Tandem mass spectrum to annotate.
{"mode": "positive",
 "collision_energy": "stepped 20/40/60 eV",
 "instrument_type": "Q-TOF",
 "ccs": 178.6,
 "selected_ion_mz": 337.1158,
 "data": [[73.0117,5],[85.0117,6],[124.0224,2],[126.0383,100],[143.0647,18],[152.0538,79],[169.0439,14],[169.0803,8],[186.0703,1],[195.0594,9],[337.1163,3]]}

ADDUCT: [M+H]+
FORMULA: C15H20N4OS2
GROUPS: urea, thiazole
SMILES: Cc1cnc(C(C)NC(=O)NC(C)c2csc(C3CC3)n2)s1
NAME: 1-[1-(2-cyclopropyl-1,3-thiazol-4-yl)ethyl]-3-[1-(5-methyl-1,3-thiazol-2-yl)ethyl]urea
